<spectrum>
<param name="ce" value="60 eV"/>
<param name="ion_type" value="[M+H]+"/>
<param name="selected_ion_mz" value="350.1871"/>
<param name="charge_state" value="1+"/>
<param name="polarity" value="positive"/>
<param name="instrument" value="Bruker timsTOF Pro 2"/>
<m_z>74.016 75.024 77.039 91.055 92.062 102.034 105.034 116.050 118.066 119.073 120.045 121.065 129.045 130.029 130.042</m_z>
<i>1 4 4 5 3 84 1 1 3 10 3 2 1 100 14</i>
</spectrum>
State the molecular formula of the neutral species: C21H23N3O2
What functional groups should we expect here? amide; tertiary amine; nitrile; benzene ring; morpholine
Can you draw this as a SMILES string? CC1CN(Cc2cccc(CNC(=O)c3cccc(C#N)c3)c2)CCO1
